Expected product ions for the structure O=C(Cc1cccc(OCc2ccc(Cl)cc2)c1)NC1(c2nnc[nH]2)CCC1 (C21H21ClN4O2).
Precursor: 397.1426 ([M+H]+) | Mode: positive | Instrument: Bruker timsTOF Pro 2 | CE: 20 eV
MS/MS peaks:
strong (>30%): 122.0718 [C6H8N3+] 139.0986 [C6H11N4+] 397.1428 [C21H22ClN4O2+]
medium (5-30%): 125.0156 [C7H6Cl+] 246.0796
weak (<5%): 276.0792 [C15H15ClNO2+] 379.1328 [C21H20ClN4O+] 380.1228
